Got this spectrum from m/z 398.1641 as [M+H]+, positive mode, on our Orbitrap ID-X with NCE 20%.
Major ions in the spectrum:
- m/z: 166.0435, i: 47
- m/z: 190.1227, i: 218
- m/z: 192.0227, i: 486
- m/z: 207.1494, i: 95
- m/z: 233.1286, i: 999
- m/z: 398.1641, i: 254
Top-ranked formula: C20H23N5O2S. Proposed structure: c1(C(=O)NCCc2ccccc2N2CCOCC2)sc2nccnc2c1NC.
